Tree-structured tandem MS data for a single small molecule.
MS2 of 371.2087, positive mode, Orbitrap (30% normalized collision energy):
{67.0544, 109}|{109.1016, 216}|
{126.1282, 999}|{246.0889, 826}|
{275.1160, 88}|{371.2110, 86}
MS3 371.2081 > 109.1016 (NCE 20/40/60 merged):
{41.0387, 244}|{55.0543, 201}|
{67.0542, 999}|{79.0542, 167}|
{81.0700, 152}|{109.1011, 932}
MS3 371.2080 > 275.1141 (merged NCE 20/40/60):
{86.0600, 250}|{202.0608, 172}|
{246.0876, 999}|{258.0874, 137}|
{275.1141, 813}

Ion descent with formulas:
C20H27N4O3+ -(C12H14N4O3)-> C8H13+
C20H27N4O3+ -(C7H12)-> C13H15N4O3+
- Ion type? [M+H-H2O]+
- Formula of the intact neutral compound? C20H28N4O4
- Write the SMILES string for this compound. O=C(NCC1(O)CCCCCC1)Nc1ccc2nc(N3CCOCC3)oc2c1
